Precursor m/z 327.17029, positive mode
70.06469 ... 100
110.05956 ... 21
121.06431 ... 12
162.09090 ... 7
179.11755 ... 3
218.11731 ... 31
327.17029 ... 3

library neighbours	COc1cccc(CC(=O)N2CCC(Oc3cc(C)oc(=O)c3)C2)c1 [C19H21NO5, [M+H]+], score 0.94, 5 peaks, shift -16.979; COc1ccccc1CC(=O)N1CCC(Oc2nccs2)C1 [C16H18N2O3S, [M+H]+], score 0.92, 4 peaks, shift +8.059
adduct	[M+H]+
neutral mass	326.1630
formula	C19H22N2O3
diagnostic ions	121.06431 = methoxybenzyl, 70.06469 = pyrrolinium (proline/pyrrolidine immonium)
smiles	COc1ccc(CC(=O)N2CCC(Oc3ccc(C)cn3)C2)cc1
instrument	Orbitrap ID-X
collision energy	NCE 30
